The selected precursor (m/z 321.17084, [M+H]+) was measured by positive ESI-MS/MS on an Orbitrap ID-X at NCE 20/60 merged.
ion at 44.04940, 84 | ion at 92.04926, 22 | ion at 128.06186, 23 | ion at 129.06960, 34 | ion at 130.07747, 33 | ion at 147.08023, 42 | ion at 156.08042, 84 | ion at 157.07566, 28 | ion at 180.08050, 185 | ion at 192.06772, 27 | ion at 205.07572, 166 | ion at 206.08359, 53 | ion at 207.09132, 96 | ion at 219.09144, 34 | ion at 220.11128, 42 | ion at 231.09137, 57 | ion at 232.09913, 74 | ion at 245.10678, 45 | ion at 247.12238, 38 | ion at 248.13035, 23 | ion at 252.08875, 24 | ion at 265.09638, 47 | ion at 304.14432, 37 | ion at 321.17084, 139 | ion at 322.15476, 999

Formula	C19H20N4O
Fragments	207.09132 C14H11N2+, 205.07572 C14H9N2+, 44.04940 C2H6N+
Class	Phenylpiperidines
Name	Niraparib
Smiles	NC(=O)c1cccc2cn(-c3ccc(C4CCCNC4)cc3)nc12
